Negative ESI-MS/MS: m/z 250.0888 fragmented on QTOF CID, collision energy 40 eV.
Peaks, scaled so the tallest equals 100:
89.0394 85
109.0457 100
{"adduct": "[M-H]-", "neutral_mass": "251.0958", "precursor_ion": "C13H13FNO3-", "formula": "C13H14FNO3", "rdbe": "7", "name": "1-(2-fluoro-4-methylbenzoyl)pyrrolidine-3-carboxylic acid", "smiles": "Cc1ccc(C(=O)N2CCC(C(=O)O)C2)c(F)c1"}
